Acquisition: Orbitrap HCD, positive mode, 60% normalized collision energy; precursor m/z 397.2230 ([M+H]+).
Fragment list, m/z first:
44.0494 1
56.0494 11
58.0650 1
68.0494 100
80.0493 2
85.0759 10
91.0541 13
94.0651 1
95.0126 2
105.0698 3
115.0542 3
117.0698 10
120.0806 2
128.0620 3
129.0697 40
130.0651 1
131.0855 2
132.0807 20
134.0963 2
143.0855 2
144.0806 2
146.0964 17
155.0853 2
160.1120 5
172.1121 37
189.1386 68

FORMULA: C22H28N4O3
SMILES: CC(C(=O)N1CCN(C(=O)c2ccco2)CC1)N1CC(N)C(c2ccccc2)C1
